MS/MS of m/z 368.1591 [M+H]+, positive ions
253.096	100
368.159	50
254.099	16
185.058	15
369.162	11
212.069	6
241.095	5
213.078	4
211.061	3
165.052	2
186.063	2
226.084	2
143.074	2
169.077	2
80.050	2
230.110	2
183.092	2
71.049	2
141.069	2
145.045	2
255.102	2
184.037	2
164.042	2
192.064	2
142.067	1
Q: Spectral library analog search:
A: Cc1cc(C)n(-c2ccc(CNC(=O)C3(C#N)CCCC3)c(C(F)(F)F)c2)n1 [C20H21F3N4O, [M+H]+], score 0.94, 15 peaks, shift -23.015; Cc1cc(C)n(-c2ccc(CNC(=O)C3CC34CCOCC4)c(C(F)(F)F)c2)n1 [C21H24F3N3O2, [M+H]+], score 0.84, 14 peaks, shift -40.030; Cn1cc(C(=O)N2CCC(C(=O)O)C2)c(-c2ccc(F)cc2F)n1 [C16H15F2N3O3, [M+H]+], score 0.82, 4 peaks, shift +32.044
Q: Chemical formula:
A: C18H20F3N3O2
Q: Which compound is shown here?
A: N-{[4-(3,5-dimethyl-1H-pyrazol-1-yl)-2-(trifluoromethyl)phenyl]methyl}oxolane-2-carboxamide
Q: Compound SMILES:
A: Cc1cc(C)n(-c2ccc(CNC(=O)C3CCCO3)c(C(F)(F)F)c2)n1
Q: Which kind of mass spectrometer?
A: Bruker timsTOF Pro 2
Q: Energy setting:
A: stepped 20/40/60 eV
Q: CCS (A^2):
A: 191.5
